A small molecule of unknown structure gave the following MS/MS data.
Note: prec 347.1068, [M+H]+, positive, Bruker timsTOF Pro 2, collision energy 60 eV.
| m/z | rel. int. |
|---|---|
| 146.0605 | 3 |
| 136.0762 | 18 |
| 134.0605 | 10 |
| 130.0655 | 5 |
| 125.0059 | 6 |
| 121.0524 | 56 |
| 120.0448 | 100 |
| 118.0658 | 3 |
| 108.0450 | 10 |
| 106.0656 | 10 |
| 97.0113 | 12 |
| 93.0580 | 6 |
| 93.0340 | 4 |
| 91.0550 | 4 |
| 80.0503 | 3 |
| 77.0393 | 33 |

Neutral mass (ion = [M+H]+): 347.1068 - 1.0073 = 346.0995 Da.
Candidate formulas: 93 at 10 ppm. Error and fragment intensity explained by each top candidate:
C10H18N8O2S2 +0.3 ppm, 100%
C18H14N6S -1.6 ppm, 100%
C17H18N2O4S +2.3 ppm, 100%
Product-ion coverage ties C17H18N2O4S with C18H14N6S; formula assigned as C17H18N2O4S (+2.3 ppm, RDBE 10).
Subformula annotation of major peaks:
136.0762 C8H10NO+, loss of C9H9NO3S
134.0605 C8H8NO+, loss of C9H11NO3S
121.0524 C7H7NO+, loss of C10H12NO3S
120.0448 C7H6NO+, loss of C10H13NO3S
108.0450 C6H6NO+, loss of C11H13NO3S
97.0113 C5H5S+, loss of C12H14N2O4
77.0393 C6H5+, loss of C11H14N2O4S; phenyl
Substructure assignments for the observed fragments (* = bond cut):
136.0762 *CN(*)c1ccccc1OC
134.0605 *CN(*)c1ccccc1OC
121.0524 *N(*)c1ccccc1OC
120.0448 *N(*)c1ccccc1OC
The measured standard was N-[1-(2-methoxyphenyl)-2-oxopyrrolidin-3-yl]benzenesulfonamide (C17H18N2O4S), SMILES COc1ccccc1N1CCC(NS(=O)(=O)c2ccccc2)C1=O.
